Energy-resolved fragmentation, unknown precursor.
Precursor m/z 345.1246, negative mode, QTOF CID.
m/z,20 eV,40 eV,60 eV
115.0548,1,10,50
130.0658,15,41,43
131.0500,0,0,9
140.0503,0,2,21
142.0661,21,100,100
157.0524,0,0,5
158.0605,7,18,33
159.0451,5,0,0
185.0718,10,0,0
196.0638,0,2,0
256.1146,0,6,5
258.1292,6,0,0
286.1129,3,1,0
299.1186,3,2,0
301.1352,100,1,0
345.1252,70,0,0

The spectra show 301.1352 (C20H17N2O-) as the strongest signal at low energy, with 142.0661 (C10H8N-) taking its place at high energy.
Question: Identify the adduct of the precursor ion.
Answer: [M-H]-
Question: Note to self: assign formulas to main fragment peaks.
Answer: 301.1352 C20H17N2O-; 158.0605 C10H8NO-; 142.0661 C10H8N-; 140.0503 C10H6N-; 130.0658 C9H8N-; 115.0548 C9H7-
Question: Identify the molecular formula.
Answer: C21H18N2O3
Question: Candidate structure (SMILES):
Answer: Cc1cc(C(=O)NC2(C(=O)O)Cc3ccccc3C2)c2ccccc2n1
